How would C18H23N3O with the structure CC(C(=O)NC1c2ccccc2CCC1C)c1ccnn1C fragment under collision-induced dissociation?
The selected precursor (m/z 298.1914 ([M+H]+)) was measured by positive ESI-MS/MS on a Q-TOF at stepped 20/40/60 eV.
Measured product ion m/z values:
91.0547|7  105.0705|5  109.0765|65  117.0703|11  130.0782|5  145.1017|28  154.0980|15  298.1929|100
